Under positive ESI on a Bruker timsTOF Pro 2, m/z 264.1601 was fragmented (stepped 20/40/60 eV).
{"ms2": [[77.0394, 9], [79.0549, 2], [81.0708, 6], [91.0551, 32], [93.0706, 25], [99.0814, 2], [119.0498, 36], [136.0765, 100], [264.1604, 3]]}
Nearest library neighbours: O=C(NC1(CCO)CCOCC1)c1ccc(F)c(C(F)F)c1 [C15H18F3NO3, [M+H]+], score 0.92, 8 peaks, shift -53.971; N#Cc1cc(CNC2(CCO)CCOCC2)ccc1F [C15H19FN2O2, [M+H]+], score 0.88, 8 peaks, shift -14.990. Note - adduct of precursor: [M+H]+. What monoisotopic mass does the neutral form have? 263.1521. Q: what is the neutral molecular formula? C15H21NO3. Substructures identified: amide, alcohol, benzene ring. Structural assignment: Cc1ccc(C(=O)NC2(CCO)CCOCC2)cc1.
